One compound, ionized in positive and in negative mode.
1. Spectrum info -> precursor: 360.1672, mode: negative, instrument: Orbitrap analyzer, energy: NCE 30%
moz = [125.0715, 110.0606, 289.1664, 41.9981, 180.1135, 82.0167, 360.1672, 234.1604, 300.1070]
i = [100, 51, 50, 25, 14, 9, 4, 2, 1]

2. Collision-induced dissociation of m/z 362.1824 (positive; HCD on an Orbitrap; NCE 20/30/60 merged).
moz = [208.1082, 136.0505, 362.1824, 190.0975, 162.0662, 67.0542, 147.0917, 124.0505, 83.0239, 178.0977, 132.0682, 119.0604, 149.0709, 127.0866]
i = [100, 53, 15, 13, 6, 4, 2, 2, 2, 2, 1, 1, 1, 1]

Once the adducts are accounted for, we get 361.1745 from 360.1672 as [M-H]-; 361.1751 from 362.1824 as [M+H]+.
Empirical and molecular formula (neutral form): C17H23N5O4. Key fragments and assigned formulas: from the [M-H]- precursor, 180.1135 C9H14N3O-; 125.0715 C6H9N2O-; 110.0606 C6H8NO-; 41.9981 CNO-. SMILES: CC(C)c1cc(NC(=O)C(=O)Nc2cc(C3CCCOC3)nn2C)no1.
